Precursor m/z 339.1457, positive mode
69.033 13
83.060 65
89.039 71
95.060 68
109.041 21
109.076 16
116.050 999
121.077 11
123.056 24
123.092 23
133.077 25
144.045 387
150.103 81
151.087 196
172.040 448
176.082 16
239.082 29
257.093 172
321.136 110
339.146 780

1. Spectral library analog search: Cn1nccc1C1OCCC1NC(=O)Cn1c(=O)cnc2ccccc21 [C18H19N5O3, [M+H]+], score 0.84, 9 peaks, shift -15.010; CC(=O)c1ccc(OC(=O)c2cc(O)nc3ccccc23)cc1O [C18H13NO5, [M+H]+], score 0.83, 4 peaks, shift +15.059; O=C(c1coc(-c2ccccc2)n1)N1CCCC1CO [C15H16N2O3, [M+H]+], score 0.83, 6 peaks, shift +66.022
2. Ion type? [M+H]+
3. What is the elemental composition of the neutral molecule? C18H18N4O3
4. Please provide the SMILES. Cn1nccc1C1OCCC1NC(=O)c1cc(O)nc2ccccc12
5. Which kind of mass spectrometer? Bruker timsTOF Pro 2
6. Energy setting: 20/40/60 eV combined
7. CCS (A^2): 176.1
